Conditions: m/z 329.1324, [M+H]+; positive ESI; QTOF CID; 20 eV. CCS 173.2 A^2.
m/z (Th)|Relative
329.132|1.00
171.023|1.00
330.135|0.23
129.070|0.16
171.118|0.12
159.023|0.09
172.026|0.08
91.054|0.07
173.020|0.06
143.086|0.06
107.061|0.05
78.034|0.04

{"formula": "C18H20N2O2S", "fragments": "171.118 C13H15+, 143.086 C11H11+, 129.070 C10H9+, 91.054 C7H7+, 78.034 C5H4N+", "diagnostic_ions": "91.054 = benzyl/tropylium", "groups": "sulfonamide, benzene ring, pyridine, pyrrolidine", "smiles": "O=S(=O)(c1ccccn1)N1CC(c2ccccc2)C2(CCC2)C1"}
